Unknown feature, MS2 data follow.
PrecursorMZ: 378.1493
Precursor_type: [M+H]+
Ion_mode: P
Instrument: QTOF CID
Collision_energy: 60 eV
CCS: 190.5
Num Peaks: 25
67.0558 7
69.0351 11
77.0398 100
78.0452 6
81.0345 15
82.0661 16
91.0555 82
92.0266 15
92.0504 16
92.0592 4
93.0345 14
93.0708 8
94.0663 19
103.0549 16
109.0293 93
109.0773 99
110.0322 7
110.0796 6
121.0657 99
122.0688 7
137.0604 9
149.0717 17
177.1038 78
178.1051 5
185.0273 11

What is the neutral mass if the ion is [M+H]+? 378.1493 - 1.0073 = 377.1420 Da.
Elemental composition C18H23N3O4S (+2.9 ppm, RDBE 9), picked from 98 formulas within 10 ppm.
Candidate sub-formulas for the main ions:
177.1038 C10H13N2O+, loss of C8H11NO3S
149.0717 C8H9N2O+, loss of C10H15NO3S
121.0657 C8H9O+, loss of C10H15N3O3S
109.0773 C6H9N2+, loss of C12H15NO4S
103.0549 C8H7+, loss of C10H17N3O4S
91.0555 C7H7+, loss of C11H17N3O4S
77.0398 C6H5+, loss of C12H19N3O4S; phenyl
Portions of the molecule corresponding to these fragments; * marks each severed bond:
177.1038 *C1(c2noc(C3CC3)n2)CCCC1
121.0657 *c1ccc(OCC)cc1
77.0398 *c1ccc(*)cc1
On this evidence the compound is N-[1-(5-cyclopropyl-1,2,4-oxadiazol-3-yl)cyclopentyl]-4-ethoxybenzene-1-sulfonamide (C18H23N3O4S), SMILES CCOc1ccc(S(=O)(=O)NC2(c3noc(C4CC4)n3)CCCC2)cc1.
Heads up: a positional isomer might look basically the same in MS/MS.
